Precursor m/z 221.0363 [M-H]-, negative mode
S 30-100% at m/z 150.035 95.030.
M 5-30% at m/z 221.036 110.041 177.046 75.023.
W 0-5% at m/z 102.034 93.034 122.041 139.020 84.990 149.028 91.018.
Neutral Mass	222.0441
Formula	C10H7FN2O3
Precursor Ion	C10H6FN2O3-
Smiles	O=C(O)c1nn(-c2cccc(F)c2)cc1O
Instrument	Orbitrap ID-X
Collision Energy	merged NCE 20/30/60
